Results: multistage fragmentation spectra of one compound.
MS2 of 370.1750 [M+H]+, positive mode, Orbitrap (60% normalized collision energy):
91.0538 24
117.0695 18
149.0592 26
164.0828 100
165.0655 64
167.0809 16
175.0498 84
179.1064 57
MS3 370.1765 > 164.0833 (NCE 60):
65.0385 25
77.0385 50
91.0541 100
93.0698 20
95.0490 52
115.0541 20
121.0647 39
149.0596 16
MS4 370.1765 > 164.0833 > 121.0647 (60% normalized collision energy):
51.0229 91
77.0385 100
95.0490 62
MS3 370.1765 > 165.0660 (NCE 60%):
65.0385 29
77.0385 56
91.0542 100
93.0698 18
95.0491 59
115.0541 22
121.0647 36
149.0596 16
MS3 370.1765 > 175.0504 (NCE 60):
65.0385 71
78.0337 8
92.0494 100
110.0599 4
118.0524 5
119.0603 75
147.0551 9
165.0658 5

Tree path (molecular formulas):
C20H24N3O4+ -(C10H12N3O2)-> C10H12O2+ -(C2H3O)-> C8H9O+
C20H24N3O4+ -(C11H17NO2)-> C9H7N2O2+
Formula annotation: C20H23N3O4. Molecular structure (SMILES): COc1cc(C)c(C(C)NC(=O)c2ccc3[nH]c(=O)n(C)c3c2)cc1OC.
